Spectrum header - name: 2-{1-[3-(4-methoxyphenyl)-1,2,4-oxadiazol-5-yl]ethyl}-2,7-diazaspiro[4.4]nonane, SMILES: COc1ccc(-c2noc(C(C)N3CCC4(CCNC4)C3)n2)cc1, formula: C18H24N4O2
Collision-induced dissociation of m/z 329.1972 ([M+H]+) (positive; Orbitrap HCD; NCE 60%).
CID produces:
96.0807 100
110.0964 80
124.1120 18
153.1386 18
108.0807 17
122.0964 12
72.0807 11
56.0494 6
94.0651 5
58.0651 4
82.0650 3
